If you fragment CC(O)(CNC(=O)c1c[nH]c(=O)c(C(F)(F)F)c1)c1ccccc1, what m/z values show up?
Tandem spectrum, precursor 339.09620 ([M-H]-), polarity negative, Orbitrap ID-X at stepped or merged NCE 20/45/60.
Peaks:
strong (>30%): 339.09616
medium (5-30%): 41.99808 136.01991 156.02599 161.00913 162.01674 183.01203 199.03186 201.02753 203.00705 217.02284
